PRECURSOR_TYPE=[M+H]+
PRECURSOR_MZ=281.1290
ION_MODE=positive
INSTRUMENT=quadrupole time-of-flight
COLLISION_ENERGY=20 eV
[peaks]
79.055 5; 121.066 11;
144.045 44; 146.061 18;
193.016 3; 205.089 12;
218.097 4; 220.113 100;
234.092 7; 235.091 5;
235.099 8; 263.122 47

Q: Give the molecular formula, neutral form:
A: C17H16N2O2
Q: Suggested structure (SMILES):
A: c1cc2ccc(C(=O)NCc3cccc(CO)c3)cc2[nH]1
